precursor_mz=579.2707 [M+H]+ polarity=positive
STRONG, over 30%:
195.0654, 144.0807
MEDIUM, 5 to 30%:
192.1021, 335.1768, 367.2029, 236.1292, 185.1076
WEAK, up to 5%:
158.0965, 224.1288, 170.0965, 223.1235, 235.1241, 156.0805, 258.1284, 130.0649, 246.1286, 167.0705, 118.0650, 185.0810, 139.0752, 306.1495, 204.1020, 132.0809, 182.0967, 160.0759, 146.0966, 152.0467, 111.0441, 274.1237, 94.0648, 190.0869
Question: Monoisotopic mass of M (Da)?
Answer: 578.2628
Question: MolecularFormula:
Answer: C32H38N2O8
Question: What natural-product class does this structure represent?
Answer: Alkaloids / Tryptophan alkaloids / Yohimbine-like alkaloids
Question: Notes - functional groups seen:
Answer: ester; methoxy; tertiary amine; benzene ring; indole; piperidine
Question: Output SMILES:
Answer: C1Cc2c([nH]c3ccccc23)C2CC3C(CC(OC(=O)c4cc(OC)c(OC)c(OC)c4)C(OC)C3C(=O)OC)CN12
Question: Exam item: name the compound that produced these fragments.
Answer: Deserpidine
Question: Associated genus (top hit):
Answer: Rauvolfia
Question: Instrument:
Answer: Orbitrap ID-X
Question: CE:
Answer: 45% (normalized)
